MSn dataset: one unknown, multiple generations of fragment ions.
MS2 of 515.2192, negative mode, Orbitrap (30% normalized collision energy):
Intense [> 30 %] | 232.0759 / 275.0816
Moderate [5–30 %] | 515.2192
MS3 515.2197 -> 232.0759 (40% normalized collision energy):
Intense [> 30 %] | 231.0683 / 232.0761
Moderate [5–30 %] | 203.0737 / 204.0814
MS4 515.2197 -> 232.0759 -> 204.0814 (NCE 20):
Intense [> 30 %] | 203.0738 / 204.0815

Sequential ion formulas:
C31H27N6O2- -(C15H17N5O)-> C16H10NO- -(CO)-> C15H10N-
Adduct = [M-H]-
Formula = C31H28N6O2
Class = Isoindolines
Smiles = Cn1cnc(Cn2ccc3ccc(CNCc4[nH]c5ccccc5c4C4NC(=O)c5ccc(O)cc54)cc32)c1
